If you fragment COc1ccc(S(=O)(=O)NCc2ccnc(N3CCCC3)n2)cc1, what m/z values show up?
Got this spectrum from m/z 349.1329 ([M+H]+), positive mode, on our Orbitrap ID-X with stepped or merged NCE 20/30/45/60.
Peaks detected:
81.0444   82 <C4H5N2+>
92.0254   25
95.0487   71 <C6H7O+>
109.0632   32 <C5H7N3+>
123.0437   55
125.0594   46
135.0551   54
135.0663   92 <C6H7N4+>
136.0741   26 <C6H8N4+>
149.0819   49 <C7H9N4+>
150.0897   132 <C7H10N4+>
161.0945   76 <C9H11N3+>
171.0109   62 <C7H7O3S+>
177.1134   255 <C9H13N4+>
178.1212   1000 <C9H14N4+>
349.1329   489 <C16H21N4O3S+>
